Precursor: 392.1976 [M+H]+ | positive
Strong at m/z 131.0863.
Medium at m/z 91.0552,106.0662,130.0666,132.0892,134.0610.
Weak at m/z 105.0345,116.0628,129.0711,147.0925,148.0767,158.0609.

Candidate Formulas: C20H26FN3O4 (-1.1 ppm), C23H25N3O3 (+1.9 ppm), C16H33F3NO2PS (-4.7 ppm), C19H31ClFNO4 (-5.7 ppm), C21H24F3N3O (+8.1 ppm); 80 CHNOPSFCl formulas within 10 ppm
Formula: C23H25N3O3
Fragments: 131.0863 C10H11+, 130.0666 C9H8N+, 91.0552 C7H7+
Smiles: OCCN(C(=O)Nc1c(C)noc1-c1ccccc1)C1CCCc2ccccc21
Instrument: Bruker timsTOF Pro 2
Collision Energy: 40 eV
Ccs: 190.4
